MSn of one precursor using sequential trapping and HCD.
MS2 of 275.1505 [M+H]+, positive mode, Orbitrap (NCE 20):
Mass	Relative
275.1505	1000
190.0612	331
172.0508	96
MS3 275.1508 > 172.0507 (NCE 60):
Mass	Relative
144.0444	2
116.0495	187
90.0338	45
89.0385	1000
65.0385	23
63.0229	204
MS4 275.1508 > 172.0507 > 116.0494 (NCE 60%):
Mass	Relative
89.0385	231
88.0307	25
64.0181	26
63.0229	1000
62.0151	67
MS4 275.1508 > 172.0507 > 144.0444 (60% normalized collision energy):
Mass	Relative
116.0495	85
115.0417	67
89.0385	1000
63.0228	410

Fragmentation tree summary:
C14H19N4O2+ -(C5H13NO)-> C9H6N3O+ -(CN2O)-> C8H6N+
C14H19N4O2+ -(C5H13NO)-> C9H6N3O+ -(N2)-> C9H6NO+
Question: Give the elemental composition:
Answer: C14H18N4O2
Question: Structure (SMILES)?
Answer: CC(C)C(CO)NC(=O)c1cc(-c2ccncc2)n[nH]1
